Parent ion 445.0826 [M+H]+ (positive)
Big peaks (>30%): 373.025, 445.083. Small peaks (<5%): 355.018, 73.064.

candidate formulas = C21H18Cl2N4O3 (-0.6 ppm), C20H17F4O5P (+0.8 ppm), C17H19ClFN4O5P (-2.8 ppm), C12H25FO12S2 (-4.1 ppm); 183 CHNOPSFCl formulas within 5 ppm
formula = C21H18Cl2N4O3
precursor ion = C21H19Cl2N4O3+
fragments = 373.025 C17H11Cl2N4O2+
smiles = COCC(C)OC(=O)c1c(N)n(-c2cc(Cl)cc(Cl)c2)c2nc3ccccc3nc12
instrument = Orbitrap ID-X
collision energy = NCE 20
